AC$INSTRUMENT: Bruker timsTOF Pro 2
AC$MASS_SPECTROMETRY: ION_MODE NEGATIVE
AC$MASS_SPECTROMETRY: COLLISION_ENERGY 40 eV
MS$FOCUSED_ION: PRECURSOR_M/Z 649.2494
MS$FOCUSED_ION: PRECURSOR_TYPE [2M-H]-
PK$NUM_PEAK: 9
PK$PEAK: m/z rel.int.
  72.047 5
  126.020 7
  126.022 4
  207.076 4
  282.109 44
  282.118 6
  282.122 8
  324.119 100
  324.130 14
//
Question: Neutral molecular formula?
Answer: C14H19N3O6
Question: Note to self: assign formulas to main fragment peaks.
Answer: 324.119 C14H18N3O6-, 282.109 C12H16N3O5-, 126.020 C5H4NO3-
Question: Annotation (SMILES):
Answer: O=C(O)CN(CC1CN(C(=O)c2cc(C)no2)CCO1)C(C)=O
Question: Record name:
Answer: 2-(N-{[4-(3-methyl-1,2-oxazole-5-carbonyl)morpholin-2-yl]methyl}acetamido)acetic acid
